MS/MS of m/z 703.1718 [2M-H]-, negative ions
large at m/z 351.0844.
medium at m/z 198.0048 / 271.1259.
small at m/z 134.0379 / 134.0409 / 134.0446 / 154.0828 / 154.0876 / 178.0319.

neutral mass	352.0893
formula	C16H17FN2O4S
precursor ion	C32H33F2N4O8S2-
fragments	154.0876 C8H12NO2-, 134.0409 C8H5FN-
smiles	N#Cc1cc(F)ccc1CS(=O)(=O)N1CC2CCCC2C1C(=O)O
instrument	Bruker timsTOF Pro 2
collision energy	40 eV
ccs	253.4
